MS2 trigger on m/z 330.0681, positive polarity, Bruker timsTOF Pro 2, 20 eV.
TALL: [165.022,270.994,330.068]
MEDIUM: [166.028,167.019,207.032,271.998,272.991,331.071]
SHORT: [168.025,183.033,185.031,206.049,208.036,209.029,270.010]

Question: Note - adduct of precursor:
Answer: [M+H]+
Question: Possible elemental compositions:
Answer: C13H16ClN3O3S (+2.2 ppm), C10H15Cl2F2N5O (-4.1 ppm), C12H5F2N9O (+7.0 ppm); 86 CHNOPSFCl formulas within 10 ppm
Question: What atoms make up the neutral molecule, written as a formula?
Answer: C13H16ClN3O3S
Question: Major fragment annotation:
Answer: 270.994 C10H8ClN2O3S+, 165.022 C8H6ClN2+
Question: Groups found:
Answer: amide, sulfone, pyridine, imidazole, aryl chloride
Question: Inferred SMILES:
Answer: CC(C)NC(=O)CS(=O)(=O)Cc1cn2cc(Cl)ccc2n1
Question: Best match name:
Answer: 2-({6-chloroimidazo[1,2-a]pyridin-2-yl}methanesulfonyl)-N-(propan-2-yl)acetamide
